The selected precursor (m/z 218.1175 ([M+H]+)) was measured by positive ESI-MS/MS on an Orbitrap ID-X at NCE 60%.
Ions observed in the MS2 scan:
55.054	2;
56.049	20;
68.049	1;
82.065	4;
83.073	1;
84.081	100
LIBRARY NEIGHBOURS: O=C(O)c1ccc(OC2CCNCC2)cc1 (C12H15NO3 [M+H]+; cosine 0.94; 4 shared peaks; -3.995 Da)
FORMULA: C13H15NO2
PRECURSOR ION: C13H16NO2+
FRAGMENTS: 84.081 C5H10N+, 82.065 C5H8N+, 56.049 C3H6N+
DIAGNOSTIC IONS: 84.081 = tetrahydropyridinium (piperidine type)
NP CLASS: Alkaloids / Lysine alkaloids / Quinolizidine alkaloids
SMILES: O=C1C=C2C=CC3CC2(O1)C1CCCCN31
REPORTED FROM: Flueggea suffruticosa, Flueggea virosa, Margaritaria indica, Margaritaria discoidea
